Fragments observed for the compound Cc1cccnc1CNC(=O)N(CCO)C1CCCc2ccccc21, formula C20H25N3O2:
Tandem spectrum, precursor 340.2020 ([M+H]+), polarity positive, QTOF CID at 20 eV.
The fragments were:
mz	Abund	ion
149.0715	999	C8H9N2O+
123.0922	412	C7H11N2+
131.0860	366	C10H11+
210.1242	313	C10H16N3O2+
192.1390	103	C12H18NO+
106.0659	42	C7H8N+
340.2016	30	C20H26N3O2+
CCS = 183.1
